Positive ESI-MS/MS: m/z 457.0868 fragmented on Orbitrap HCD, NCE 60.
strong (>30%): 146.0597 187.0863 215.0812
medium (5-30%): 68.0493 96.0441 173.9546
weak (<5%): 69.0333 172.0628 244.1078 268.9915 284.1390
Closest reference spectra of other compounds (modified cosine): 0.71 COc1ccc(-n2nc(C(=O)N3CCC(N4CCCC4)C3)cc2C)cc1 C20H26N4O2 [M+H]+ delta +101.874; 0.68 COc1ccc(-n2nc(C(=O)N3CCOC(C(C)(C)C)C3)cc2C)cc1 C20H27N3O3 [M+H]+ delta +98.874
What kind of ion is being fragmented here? [M+H]+
Molecular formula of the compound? C21H21BrN4O3
Assigned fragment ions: 284.1390 C16H18N3O2+, 215.0812 C12H11N2O2+, 187.0863 C11H11N2O+, 173.9546 C5H5BrNO+, 172.0628 C10H8N2O+, 146.0597 C9H8NO+, 96.0441 C5H6NO+, 68.0493 C4H6N+
For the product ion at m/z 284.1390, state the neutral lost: C5H4BrNO
Annotation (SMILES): COc1cccc(-c2cc(C(=O)N3CCC(Oc4ncccc4Br)C3)n(C)n2)c1
